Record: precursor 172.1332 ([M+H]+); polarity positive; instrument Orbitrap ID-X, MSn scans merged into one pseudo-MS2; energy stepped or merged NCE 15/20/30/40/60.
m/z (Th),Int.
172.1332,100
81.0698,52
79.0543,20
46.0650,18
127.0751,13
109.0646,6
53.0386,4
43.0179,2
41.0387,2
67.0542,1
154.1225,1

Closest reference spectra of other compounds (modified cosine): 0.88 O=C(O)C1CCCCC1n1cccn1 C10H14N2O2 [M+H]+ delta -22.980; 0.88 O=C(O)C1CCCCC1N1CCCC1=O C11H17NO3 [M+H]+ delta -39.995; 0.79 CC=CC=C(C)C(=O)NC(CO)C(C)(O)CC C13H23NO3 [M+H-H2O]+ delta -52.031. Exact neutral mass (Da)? 171.1259. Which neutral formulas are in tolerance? C9H17NO2 (0.0 ppm). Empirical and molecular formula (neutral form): C9H17NO2. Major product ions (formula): 81.0698 C6H9+, 79.0543 C6H7+, 46.0650 C2H8N+. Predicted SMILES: CN(C)C1CCCC(C(=O)O)C1. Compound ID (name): 3-(dimethylamino)cyclohexane-1-carboxylic acid.
